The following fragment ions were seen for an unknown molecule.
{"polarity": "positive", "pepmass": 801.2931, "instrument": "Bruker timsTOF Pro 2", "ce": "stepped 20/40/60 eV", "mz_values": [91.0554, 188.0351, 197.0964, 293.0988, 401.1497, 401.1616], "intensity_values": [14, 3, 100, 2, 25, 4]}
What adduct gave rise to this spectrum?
[2M+H]+
Predicted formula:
C24H20N2O4
Structure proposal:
COc1ccccc1C(NC(=O)c1ccc2c(c1)C(=O)N(C)C2=O)c1ccccc1
Name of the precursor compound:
N-[(2-methoxyphenyl)(phenyl)methyl]-2-methyl-1,3-dioxo-2,3-dihydro-1H-isoindole-5-carboxamide
